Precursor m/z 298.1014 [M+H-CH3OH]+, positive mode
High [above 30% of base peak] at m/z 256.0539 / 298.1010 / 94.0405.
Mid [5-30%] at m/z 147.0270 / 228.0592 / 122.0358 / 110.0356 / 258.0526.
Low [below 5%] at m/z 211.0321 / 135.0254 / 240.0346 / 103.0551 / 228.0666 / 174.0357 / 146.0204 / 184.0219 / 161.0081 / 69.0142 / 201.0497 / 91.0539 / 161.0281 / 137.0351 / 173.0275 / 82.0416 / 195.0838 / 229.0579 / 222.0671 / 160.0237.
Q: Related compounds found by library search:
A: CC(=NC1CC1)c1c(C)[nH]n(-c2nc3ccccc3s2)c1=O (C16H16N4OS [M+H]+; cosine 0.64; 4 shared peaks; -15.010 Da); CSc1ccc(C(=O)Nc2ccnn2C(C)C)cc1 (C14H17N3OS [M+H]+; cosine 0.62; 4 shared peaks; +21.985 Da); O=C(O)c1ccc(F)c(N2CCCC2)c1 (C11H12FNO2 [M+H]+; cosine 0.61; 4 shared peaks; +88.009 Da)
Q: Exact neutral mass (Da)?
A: 329.1198
Q: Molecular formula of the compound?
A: C17H19N3O2S
Q: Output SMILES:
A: COCc1c(C(=O)Nc2ccnn2C(C)C)sc2ccccc12
Q: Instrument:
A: Bruker timsTOF Pro 2
Q: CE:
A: stepped 20/40/60 eV
Q: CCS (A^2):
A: 169.9
